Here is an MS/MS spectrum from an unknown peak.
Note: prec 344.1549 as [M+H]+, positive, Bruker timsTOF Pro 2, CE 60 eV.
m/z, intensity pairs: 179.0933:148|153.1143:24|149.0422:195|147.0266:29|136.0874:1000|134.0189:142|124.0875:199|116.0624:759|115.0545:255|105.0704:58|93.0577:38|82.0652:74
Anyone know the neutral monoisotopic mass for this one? 343.1467
Assign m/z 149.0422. C9H9S+
Loss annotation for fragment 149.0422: C8H13N5O
Formula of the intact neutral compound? C17H21N5OS
Structure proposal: C1CCc2nnc(CNC(=O)NC3CCSc4ccccc43)n2C1
